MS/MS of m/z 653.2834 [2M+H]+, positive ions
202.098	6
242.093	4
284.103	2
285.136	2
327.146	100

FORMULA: C17H18N4O3
FRAGMENTS: 327.146 C17H19N4O3+; 242.093 C13H12N3O2+; 202.098 C11H12N3O+
SMILES: CN1CC(c2nc(C3CC(=O)N(c4ccccc4)C3)no2)CC1=O
INSTRUMENT: Bruker timsTOF Pro 2
COLLISION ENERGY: 40 eV
CCS: 236.4
